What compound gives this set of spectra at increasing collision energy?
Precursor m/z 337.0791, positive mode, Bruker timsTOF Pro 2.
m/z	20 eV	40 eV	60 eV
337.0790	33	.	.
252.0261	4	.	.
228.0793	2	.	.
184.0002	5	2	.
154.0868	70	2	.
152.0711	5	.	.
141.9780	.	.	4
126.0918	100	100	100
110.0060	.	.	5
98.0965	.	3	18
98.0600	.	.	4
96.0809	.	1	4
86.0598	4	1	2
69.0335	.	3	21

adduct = [M+H]+
formula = C14H16N4O2S2
smiles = CCC(C(=O)Nc1nc(-c2ccsc2)ns1)N1CCCC1=O
